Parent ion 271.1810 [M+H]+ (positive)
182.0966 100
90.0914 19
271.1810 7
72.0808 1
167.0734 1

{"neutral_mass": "270.1732", "candidate_formulas": "C17H22N2O (+1.9 ppm), C7H20F2N8O (+3.4 ppm), C15H27O2P (-4.2 ppm), C7H23FN8S (-4.9 ppm), C16H27ClO (-4.9 ppm); 7 CHNOPSFCl formulas within 5 ppm", "formula": "C17H22N2O", "fragments": "182.0966 C13H12N+, 90.0914 C4H12NO+", "class": "Benzenoids > Benzene and substituted derivatives > Benzylethers", "smiles": "CN(C)CCOC(C)(c1ccccc1)c1ccccn1", "name": "UNII-WC177DTO9Q", "instrument": "Orbitrap ID-X", "collision_energy": "15% (normalized)"}
